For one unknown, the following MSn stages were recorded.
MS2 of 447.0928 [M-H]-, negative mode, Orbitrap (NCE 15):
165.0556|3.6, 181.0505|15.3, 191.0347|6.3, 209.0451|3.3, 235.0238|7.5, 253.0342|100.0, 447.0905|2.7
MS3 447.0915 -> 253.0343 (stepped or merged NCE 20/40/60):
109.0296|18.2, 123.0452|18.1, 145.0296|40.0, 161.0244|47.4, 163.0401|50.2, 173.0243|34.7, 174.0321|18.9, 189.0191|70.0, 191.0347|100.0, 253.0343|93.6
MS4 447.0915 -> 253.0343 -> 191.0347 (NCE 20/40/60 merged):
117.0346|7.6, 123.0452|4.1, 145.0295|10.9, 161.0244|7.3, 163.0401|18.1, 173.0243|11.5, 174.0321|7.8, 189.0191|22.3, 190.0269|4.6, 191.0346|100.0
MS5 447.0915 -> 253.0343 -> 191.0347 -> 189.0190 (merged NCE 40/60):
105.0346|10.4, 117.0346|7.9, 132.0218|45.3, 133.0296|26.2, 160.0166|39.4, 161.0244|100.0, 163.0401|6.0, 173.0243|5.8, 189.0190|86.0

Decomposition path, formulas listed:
C21H19O11- -(C10H10O4)-> C11H9O7- -(CH2O3)-> C10H7O4- -(H2)-> C10H5O4-
1. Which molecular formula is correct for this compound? C21H20O11
2. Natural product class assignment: Shikimates and Phenylpropanoids / Phenylpropanoids (C6-C3)
3. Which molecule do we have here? Cimicifugic acid B
4. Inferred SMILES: COc1ccc(C=CC(=O)OC(C(=O)O)C(O)(Cc2ccc(O)c(O)c2)C(=O)O)cc1O
